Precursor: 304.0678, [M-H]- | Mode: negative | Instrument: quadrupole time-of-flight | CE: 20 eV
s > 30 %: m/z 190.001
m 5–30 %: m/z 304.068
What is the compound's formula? C12H19NO4S2. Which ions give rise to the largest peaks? 190.001 C6H8NO2S2-. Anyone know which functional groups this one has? carboxylic acid, sulfonamide, thiophene. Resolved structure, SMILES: Cc1cc(S(=O)(=O)NCC(C(=O)O)C(C)C)sc1C.
